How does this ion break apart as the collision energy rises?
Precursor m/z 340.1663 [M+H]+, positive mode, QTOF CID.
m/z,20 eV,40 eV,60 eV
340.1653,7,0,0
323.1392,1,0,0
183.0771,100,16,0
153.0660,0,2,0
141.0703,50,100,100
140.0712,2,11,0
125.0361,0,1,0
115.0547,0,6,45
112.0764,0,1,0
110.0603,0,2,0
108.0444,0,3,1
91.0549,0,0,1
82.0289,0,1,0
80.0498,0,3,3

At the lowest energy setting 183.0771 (C8H11N2O3+) is the base peak; at the highest, 141.0703 (C11H9+) is.
Q: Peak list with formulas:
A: 183.0771 C8H11N2O3+, 141.0703 C11H9+
Q: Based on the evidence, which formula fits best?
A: C19H21N3O3
Q: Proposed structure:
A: COCCn1cc(CNCc2cccc3ccccc23)c(=O)[nH]c1=O
